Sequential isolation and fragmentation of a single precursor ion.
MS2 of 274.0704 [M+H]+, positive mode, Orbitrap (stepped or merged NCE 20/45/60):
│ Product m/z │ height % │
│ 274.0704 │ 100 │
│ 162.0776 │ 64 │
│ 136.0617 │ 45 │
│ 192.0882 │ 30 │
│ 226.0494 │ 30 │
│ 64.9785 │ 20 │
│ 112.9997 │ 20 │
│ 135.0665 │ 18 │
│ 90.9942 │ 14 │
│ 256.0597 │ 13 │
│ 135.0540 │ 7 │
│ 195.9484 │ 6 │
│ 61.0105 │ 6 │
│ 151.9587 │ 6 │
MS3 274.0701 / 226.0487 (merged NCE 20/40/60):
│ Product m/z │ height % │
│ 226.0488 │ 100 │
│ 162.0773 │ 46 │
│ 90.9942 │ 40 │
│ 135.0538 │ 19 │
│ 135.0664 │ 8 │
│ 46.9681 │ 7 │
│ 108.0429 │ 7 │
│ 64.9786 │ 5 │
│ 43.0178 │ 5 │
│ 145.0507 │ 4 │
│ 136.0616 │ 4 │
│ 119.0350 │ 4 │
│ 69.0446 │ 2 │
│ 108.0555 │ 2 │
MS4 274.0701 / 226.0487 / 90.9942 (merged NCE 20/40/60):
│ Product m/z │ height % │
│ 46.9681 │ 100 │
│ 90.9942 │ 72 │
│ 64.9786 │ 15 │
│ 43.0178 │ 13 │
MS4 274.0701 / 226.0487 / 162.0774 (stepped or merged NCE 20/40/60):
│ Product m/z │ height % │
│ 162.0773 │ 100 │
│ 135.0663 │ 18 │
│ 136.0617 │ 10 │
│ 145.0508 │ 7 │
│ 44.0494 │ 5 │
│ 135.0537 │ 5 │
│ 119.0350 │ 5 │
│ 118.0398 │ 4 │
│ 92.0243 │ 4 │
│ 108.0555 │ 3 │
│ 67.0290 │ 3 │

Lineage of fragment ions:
C8H13N5O4P+, minus CH4O2 gives C7H9N5O2P+, minus C5H5N5 gives C2H4O2P+
C8H13N5O4P+, minus CH4O2 gives C7H9N5O2P+, minus HO2P gives C7H8N5+
FORMULA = C8H12N5O4P
SMILES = Nc1ncnc2c1ncn2CCOCP(=O)(O)O
NAME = Adefovir
